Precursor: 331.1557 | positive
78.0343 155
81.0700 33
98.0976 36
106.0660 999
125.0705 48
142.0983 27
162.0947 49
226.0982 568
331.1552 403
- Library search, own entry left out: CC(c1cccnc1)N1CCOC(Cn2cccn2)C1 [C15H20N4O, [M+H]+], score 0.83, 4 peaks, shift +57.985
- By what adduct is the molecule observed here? [M+H-H2O]+
- Neutral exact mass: 348.1586
- What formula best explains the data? C20H20N4O2
- If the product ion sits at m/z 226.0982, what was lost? C7H7N
- Translate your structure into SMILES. Cc1cc(=O)c(C(=O)Nc2ccccc2NCCc2ccccn2)c[nH]1
- Instrument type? Bruker timsTOF Pro 2
- Collision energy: 20/40/60 eV combined
- CCS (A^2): 176.7
